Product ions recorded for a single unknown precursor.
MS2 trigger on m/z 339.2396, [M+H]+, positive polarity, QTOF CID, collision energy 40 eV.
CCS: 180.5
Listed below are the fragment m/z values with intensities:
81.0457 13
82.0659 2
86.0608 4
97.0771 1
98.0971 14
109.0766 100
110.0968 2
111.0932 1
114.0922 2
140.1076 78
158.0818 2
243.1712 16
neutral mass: 338.2318
precursor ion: C17H31N4O3+
fragments: 243.1712 C12H23N2O3+, 140.1076 C8H14NO+, 109.0766 C6H9N2+
formula: C17H30N4O3
rdbe: 5
smiles: CCn1ccnc1CN1CC(COCC(=O)N(C)C)OC(C)(C)C1
name: 2-({4-[(1-ethyl-1H-imidazol-2-yl)methyl]-6,6-dimethylmorpholin-2-yl}methoxy)-N,N-dimethylacetamide
